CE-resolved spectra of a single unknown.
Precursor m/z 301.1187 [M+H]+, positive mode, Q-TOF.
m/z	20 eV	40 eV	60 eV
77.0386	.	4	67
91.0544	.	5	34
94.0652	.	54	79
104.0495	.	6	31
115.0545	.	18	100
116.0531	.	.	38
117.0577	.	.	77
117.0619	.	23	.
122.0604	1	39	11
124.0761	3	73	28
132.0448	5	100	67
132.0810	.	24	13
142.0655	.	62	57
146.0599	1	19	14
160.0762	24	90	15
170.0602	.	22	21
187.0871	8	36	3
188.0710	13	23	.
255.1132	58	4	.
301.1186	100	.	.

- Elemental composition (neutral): C16H16N2O4
- Elucidated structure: Cc1nc(C2CC2)oc1C(=O)Nc1cccc(CC(=O)O)c1
